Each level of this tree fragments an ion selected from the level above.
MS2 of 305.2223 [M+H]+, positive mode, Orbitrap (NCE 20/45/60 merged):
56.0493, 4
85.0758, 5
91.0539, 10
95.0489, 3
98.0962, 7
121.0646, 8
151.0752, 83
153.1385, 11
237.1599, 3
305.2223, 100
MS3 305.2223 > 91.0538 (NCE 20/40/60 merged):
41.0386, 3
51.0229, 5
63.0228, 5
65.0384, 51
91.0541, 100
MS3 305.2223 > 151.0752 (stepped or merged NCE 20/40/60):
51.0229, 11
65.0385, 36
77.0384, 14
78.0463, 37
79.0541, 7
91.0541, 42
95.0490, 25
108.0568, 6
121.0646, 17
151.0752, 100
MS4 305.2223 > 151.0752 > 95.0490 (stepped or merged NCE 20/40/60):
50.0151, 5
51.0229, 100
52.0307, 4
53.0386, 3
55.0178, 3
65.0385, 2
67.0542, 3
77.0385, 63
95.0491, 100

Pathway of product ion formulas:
C18H29N2O2+ -(C11H22N2O2)-> C7H7+
C18H29N2O2+ -(C9H18N2)-> C9H11O2+ -(C3H4O)-> C6H7O+
Give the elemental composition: C18H28N2O2. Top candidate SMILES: COc1cc(CN2CCN(C3CCCC3)CC2)cc(OC)c1.
